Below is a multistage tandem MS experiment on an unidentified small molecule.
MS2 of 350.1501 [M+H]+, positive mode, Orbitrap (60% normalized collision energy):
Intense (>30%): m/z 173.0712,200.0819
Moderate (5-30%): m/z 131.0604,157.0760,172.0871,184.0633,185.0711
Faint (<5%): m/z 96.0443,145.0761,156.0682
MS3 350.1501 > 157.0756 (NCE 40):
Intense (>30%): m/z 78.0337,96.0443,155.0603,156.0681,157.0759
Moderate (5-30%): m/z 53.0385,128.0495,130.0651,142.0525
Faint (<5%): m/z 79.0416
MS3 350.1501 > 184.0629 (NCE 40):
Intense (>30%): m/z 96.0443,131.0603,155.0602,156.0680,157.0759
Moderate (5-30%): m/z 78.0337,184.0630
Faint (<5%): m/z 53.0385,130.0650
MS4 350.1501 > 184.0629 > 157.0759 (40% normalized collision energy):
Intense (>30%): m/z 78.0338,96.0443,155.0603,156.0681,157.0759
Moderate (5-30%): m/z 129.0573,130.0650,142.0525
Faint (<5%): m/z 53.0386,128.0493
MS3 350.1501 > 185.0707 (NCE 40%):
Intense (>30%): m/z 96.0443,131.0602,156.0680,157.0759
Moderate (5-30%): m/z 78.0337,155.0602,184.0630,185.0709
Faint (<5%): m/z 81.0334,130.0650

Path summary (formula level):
C20H20N3O3+ -(C10H11NO3)-> C10H9N2+
C20H20N3O3+ -(C9H12NO2)-> C11H8N2O+
C20H20N3O3+ -(C9H11NO2)-> C11H9N2O+
{"formula": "C20H19N3O3", "smiles": "CC(Oc1ccccc1)C(=O)N1CCc2nc3ccccn3c(=O)c2C1"}
